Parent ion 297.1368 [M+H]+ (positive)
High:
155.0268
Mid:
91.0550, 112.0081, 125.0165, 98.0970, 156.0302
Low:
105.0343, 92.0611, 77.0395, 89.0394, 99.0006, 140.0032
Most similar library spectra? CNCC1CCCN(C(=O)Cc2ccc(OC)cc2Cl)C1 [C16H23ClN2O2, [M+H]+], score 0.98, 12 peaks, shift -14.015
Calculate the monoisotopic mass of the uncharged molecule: 296.1292
Formula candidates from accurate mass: C15H21ClN2O2 (+1.2 ppm), C10H21FN4O3S (-7.8 ppm), C11H25N2O3PS (-9.5 ppm); 29 CHNOPSFCl formulas within 10 ppm
Which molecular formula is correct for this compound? C15H21ClN2O2
Sum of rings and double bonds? 6
Moieties: amide; methoxy; primary amine; benzene ring; piperidine; aryl chloride
Structure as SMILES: COc1ccc(CC(=O)N2CCC(N)CC2C)c(Cl)c1
Instrument: Bruker timsTOF Pro 2
Energy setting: 60 eV
CCS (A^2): 167.3
